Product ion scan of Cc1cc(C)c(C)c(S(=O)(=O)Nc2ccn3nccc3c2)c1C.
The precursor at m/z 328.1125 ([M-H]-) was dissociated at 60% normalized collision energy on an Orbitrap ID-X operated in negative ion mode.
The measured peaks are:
INTENSE, > 30 %: 131.048 130.041 | MODERATE, 5–30 %: 132.056 | FAINT, ≤ 5 %: 105.033 149.097
